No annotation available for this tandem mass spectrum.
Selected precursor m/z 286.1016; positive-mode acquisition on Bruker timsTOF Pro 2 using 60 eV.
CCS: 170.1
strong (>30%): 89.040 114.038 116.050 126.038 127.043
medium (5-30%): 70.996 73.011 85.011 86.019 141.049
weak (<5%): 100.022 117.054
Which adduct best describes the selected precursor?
[M+H]+
Monoisotopic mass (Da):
285.0936
Give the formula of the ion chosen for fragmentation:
C15H16N3OS+
What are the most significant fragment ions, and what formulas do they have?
127.043 C9H5N+, 126.038 C6H8NS+, 116.050 C8H6N+
Annotate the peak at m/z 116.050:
C8H6N+
The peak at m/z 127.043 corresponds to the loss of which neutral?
C6H11N2OS
Formula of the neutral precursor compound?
C15H15N3OS
How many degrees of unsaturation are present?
10
Substructure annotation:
amide, nitrile, benzene ring, thiazole
Enter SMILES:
c1(C#N)ccc(CC(=O)NCc2sc(C)nc2C)cc1
